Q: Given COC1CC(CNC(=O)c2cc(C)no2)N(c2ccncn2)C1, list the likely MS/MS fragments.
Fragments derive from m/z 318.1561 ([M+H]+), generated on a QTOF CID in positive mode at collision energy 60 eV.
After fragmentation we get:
80.038;29.3 C4H4N2+
80.050;8.5 C5H6N+
81.045;9.7 C4H5N2+
82.029;26.2 C4H4NO+
82.066;9.7 C5H8N+
94.053;7.9 C5H6N2+
108.045;5.5 C6H6NO+
108.056;29.3 C5H6N3+
110.048;12.8
120.056;100.0 C6H6N3+
133.077;7.6 C8H9N2+
136.051;8.0 C6H6N3O+
137.059;16.6
146.071;10.0 C8H8N3+
160.088;11.9 C9H10N3+
CCS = 177.9
